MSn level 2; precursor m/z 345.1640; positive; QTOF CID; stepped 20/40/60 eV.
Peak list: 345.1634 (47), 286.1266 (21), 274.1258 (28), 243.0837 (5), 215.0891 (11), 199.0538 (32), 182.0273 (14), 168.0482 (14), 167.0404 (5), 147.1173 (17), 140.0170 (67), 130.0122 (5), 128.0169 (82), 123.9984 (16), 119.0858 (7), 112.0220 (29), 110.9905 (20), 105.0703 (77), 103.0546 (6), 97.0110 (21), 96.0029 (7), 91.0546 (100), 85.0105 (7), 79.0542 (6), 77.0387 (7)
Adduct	[M+H]+
Formula	C19H24N2O2S
Name	5-(acetamidomethyl)-N-(3-methyl-3-phenylbutan-2-yl)thiophene-2-carboxamide
Smiles	CC(=O)NCc1ccc(C(=O)NC(C)C(C)(C)c2ccccc2)s1
